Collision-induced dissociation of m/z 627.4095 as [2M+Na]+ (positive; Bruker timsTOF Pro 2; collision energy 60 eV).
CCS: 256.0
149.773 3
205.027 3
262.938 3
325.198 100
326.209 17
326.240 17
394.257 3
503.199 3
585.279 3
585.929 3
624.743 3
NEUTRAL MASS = 302.2107
FORMULA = C17H26N4O
RDBE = 7
